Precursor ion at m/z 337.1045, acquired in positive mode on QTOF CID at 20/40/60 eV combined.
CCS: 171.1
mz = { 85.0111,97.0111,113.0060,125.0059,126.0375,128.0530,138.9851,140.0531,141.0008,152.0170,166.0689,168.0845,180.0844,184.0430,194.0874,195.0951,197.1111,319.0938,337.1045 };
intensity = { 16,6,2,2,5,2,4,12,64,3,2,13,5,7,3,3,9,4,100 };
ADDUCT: [M+H]+
FORMULA: C16H20N2O2S2
SMILES: Cc1nc(C2CCCN(Cc3ccsc3C(=O)O)C2)sc1C
